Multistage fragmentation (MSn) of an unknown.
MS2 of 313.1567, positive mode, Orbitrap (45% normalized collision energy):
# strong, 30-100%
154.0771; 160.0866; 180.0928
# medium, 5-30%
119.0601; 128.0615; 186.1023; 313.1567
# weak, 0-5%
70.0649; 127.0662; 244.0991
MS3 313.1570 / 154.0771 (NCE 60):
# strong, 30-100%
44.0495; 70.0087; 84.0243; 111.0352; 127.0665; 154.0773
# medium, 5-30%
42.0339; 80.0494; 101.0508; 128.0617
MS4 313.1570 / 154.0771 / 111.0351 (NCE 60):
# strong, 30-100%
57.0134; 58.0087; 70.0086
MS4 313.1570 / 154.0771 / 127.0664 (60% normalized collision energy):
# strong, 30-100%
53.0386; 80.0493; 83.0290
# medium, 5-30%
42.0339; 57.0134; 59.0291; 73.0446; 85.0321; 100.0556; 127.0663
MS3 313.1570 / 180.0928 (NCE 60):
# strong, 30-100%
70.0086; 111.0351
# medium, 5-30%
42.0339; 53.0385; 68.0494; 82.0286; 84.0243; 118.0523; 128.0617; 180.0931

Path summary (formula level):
C16H18FN6+, minus C9H9N3 gives C7H9FN3+, minus C2H5N gives C5H4FN2+
C16H18FN6+, minus C9H9N3 gives C7H9FN3+, minus CHN gives C6H8FN2+
C16H18FN6+, minus C7H7N3 gives C9H11FN3+
Adduct: [M+H]+
Formula: C16H17FN6
Smiles: Cc1ncnc(N2CCN(c3nc4ccccc4[nH]3)CC2)c1F
